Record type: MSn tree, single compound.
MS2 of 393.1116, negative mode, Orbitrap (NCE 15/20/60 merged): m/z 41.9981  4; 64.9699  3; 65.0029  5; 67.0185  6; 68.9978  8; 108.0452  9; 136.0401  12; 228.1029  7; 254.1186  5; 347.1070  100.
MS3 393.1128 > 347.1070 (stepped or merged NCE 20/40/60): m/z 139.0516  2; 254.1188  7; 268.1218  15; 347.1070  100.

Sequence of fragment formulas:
C18H21N2O6S- -(CH2O2)-> C17H19N2O4S-
{"adduct": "[M+HCOO]-", "formula": "C17H20N2O4S", "name": "N-methyl-4-[3-(2-methylphenyl)pyrrolidine-1-carbonyl]furan-2-sulfonamide", "smiles": "O=S(=O)(NC)c1cc(C(=O)N2CCC(c3ccccc3C)C2)co1"}
